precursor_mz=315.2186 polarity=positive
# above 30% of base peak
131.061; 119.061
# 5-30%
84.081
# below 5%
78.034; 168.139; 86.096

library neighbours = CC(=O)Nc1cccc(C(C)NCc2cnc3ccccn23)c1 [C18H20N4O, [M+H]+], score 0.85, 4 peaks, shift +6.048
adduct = [M+H]+
candidate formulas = C18H26N4O (+2.1 ppm), C18H34S2 (+3.6 ppm), C12H28F2N4O3 (-5.2 ppm), C11H23FN10 (+7.0 ppm), C15H30N4OS (-8.6 ppm); 13 CHNOPSFCl formulas within 10 ppm
formula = C18H26N4O
fragments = 131.061 C8H7N2+; 119.061 C7H7N2+; 84.081 C5H10N+
smiles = CC(C)CNC(=O)C1(NCc2cnc3ccccn23)CCCC1
instrument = Bruker timsTOF Pro 2
collision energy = 40 eV
ccs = 182.1
